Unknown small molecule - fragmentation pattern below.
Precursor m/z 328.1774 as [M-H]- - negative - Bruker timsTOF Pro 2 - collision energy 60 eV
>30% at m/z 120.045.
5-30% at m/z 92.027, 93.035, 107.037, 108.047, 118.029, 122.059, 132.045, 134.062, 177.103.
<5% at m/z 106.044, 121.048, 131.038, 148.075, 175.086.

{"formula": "C17H23N5O2", "smiles": "Cc1nn(C)c(C)c1NC(=O)N1CCN(c2cccc(O)c2)CC1"}
